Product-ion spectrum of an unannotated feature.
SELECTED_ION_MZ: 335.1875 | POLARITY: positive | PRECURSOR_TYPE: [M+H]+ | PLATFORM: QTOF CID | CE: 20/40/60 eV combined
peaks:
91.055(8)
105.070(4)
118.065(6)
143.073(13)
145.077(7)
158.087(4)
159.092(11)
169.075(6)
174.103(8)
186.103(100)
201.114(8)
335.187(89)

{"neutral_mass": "334.1794", "formula": "C20H22N4O", "smiles": "Cc1cc(C)n(-c2ccc(CNC(=O)CCc3ccccc3)cn2)n1"}
